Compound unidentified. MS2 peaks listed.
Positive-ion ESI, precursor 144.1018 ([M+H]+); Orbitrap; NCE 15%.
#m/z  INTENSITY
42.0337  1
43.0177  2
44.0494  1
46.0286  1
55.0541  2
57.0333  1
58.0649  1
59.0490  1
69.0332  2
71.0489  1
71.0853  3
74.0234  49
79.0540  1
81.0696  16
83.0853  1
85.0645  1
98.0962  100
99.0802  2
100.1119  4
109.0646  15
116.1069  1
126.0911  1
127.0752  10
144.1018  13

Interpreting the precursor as [M+H]+ gives M = 144.1018 - 1.0073, i.e. 143.0945 Da.
A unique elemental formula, C7H13NO2, is obtained at 5 ppm (-0.7 ppm; RDBE 2).
Main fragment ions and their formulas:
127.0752 C7H11O2+, loss of ammonia (H3N)
109.0646 C7H9O+, loss of H5NO
100.1119 C6H14N+, loss of carbon dioxide (CO2)
98.0962 C6H12N+, loss of formic acid (or H2O + CO) (CH2O2)
81.0696 C6H9+, loss of CH5NO2
74.0234 C2H4NO2+, loss of C5H10
The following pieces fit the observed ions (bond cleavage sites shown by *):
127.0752 *C(C(=O)O)C(C)C1CC1
109.0646 *C(=O)C(*)C(C)C1CC1
100.1119 *C(N)C(C)C1CC1
98.0962 *C(N)C(C)C1CC1
Confirmed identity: C7H13NO2, C7H13NO2, C1CC1C(C)C(N)C(=O)O
Chiral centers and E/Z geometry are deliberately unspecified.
